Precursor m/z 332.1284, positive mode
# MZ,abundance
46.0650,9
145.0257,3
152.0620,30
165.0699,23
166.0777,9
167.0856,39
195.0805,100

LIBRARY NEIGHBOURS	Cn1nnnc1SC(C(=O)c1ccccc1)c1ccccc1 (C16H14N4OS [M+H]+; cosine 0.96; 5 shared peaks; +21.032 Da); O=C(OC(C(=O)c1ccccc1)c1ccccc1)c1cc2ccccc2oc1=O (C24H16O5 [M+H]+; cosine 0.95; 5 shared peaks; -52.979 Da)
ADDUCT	[M+H]+
CANDIDATE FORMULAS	C21H17NO3 (+0.8 ppm), C11H18FN7O2S (-4.7 ppm), C16H26ClNS2 (+4.8 ppm); 30 CHNOPSFCl formulas within 5 ppm
FORMULA	C21H17NO3
PRECURSOR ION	C21H18NO3+
CLASS	Benzenoids > Benzene and substituted derivatives > Benzoic acids and derivatives
SMILES	CC(=CC(=O)Nc1ccccc1C(=O)O)c1ccc2ccccc2c1
INSTRUMENT	Orbitrap ID-X
COLLISION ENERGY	stepped or merged NCE 15/20/60
